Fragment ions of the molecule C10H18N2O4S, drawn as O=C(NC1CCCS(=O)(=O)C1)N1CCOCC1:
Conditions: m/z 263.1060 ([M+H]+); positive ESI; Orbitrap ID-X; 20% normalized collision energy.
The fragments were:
114.055 | 1.000
88.076 | 0.990
263.106 | 0.171
121.065 | 0.067
70.029 | 0.055
176.038 | 0.022
